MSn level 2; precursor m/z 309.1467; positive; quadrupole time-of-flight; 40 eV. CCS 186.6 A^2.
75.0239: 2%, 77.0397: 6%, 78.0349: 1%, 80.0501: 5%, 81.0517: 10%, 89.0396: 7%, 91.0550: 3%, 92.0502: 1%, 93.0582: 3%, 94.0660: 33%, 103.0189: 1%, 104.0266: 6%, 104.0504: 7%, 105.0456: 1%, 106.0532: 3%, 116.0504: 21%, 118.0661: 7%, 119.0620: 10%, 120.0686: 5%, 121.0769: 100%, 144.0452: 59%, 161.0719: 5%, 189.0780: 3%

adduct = [M+H]+
neutral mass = 308.1386
formula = C16H16N6O
diagnostic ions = 77.0397 = phenyl
name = N-(4,5,6,7-tetrahydro-1H-indazol-5-yl)-4-(1H-1,2,3-triazol-1-yl)benzamide
smiles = O=C(NC1CCc2[nH]ncc2C1)c1ccc(-n2ccnn2)cc1
